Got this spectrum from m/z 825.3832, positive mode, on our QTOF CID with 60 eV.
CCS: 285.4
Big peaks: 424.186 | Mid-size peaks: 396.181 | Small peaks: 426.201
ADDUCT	[2M+Na]+
NEUTRAL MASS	401.1964
FORMULA	C22H23N7O
FRAGMENTS	424.186 C22H23N7NaO+
